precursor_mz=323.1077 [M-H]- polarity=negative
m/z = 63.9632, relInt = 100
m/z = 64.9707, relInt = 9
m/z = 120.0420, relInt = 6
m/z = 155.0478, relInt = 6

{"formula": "C15H20N2O4S", "rdbe": "7", "smiles": "O=C(c1cccc(CO)c1)N1CCC(S(=O)(=O)NC2CC2)C1", "name": "N-cyclopropyl-1-[3-(hydroxymethyl)benzoyl]pyrrolidine-3-sulfonamide", "instrument": "Bruker timsTOF Pro 2", "collision_energy": "60 eV", "ccs": "169.2"}
